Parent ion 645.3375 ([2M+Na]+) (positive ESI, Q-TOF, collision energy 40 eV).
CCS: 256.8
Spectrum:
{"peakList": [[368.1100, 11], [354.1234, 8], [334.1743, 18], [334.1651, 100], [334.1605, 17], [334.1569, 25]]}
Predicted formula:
C17H21N5O
